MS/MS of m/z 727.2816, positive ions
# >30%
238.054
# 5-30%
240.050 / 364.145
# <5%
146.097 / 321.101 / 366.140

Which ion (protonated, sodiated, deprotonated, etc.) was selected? [2M+H]+
exact_mass_neutral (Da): 363.1365
Formula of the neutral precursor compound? C16H21N5O3S
Propose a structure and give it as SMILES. Cc1ccc(S(=O)(=O)NC2CC2)cc1C(=O)N(C)Cc1nncn1C
Which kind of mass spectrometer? Bruker timsTOF Pro 2
Which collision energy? 60 eV
CCS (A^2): 244.0
